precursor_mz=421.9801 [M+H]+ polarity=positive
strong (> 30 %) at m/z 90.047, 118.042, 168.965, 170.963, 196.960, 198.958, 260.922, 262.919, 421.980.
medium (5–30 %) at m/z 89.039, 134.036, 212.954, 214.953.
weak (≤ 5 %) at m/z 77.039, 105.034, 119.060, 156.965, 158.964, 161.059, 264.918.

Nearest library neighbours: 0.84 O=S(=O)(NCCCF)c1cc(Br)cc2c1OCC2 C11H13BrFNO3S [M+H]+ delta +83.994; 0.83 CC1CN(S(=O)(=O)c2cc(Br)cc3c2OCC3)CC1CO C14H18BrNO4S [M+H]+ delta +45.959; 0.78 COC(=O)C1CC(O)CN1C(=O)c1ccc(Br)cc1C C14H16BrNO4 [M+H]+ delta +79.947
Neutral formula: C16H12BrN3O4S
Can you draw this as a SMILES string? O=S(=O)(Nc1nnc(-c2ccccc2)o1)c1cc(Br)cc2c1OCC2
Instrument: Bruker timsTOF Pro 2
Which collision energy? stepped 20/40/60 eV
CCS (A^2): 186.8
